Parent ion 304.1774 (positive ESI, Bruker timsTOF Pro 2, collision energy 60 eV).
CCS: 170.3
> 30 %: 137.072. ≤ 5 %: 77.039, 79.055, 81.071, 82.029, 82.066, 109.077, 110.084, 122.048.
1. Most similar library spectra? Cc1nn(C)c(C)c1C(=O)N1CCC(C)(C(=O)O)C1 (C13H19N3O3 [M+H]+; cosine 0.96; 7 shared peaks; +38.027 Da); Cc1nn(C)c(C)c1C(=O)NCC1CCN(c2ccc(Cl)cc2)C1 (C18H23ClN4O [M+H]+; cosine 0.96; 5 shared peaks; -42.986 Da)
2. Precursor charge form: [M+H]+
3. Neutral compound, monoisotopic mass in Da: 303.1695
4. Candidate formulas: C15H21N5O2 (+2.0 ppm), C10H22ClN9 (+4.8 ppm), C9H23F2N5O4 (-5.6 ppm), C10H21F4N5O (+6.3 ppm); 14 CHNOPSFCl formulas within 10 ppm
5. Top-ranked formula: C15H21N5O2
6. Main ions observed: 137.072 C7H9N2O+, 79.055 C6H7+
7. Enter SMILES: c1nc(C2CCCCCN2C(=O)c2c(C)nn(C)c2C)no1
